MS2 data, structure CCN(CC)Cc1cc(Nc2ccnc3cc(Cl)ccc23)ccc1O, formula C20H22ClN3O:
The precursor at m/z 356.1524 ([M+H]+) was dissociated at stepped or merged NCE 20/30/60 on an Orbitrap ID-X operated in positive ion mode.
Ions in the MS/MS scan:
m/z: 74.0961 177.0341 188.0264 202.0421 219.0922 220.1000 228.0580 238.0424 240.0456 248.0950 255.0689 283.0637 356.1527
Intensity: 4.5 3.4 2.7 3.1 4.8 4.9 3.2 3.3 2.3 2.5 12.4 100.0 2.8
